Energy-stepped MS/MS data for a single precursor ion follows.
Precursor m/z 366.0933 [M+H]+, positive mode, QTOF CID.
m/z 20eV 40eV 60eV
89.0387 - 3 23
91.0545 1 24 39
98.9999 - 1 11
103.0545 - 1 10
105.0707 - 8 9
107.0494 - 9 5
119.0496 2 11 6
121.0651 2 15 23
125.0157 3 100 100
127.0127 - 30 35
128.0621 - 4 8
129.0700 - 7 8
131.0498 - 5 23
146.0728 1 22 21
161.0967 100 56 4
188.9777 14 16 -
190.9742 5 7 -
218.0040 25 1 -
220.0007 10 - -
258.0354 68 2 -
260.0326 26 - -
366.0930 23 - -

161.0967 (C11H13O+) is most intense at low collision energy but is overtaken by 125.0157 (C7H6Cl+) at high collision energy.
Question: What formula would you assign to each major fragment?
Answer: 258.0354 C11H13ClNO2S+, 218.0040 C8H9ClNO2S+, 188.9777 C7H6ClO2S+, 161.0967 C11H13O+, 131.0498 C9H7O+, 125.0157 C7H6Cl+, 121.0651 C8H9O+, 119.0496 C8H7O+
Question: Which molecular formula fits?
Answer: C18H20ClNO3S
Question: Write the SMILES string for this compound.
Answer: COc1ccccc1C1CCN(S(=O)(=O)c2cc(Cl)ccc2C)C1
Question: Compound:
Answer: 1-(5-chloro-2-methylbenzenesulfonyl)-3-(2-methoxyphenyl)pyrrolidine
